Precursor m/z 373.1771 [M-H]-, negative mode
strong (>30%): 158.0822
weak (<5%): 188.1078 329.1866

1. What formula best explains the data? C20H26N2O5
2. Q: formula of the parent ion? C20H25N2O5-
3. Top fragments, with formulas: 329.1866 C19H25N2O3-, 188.1078 C12H14NO-, 158.0822 C7H12NO3-
4. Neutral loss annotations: CO2 (carbon dioxide) to 329.1866
5. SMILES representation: Cc1ccc(N2CCC(C(=O)N(CC(=O)O)C3CCOCC3)C2=O)cc1C
6. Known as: 2-{1-[1-(3,4-dimethylphenyl)-2-oxopyrrolidin-3-yl]-N-(oxan-4-yl)formamido}acetic acid
7. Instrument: Bruker timsTOF Pro 2
8. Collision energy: 40 eV
9. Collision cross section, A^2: 215.1
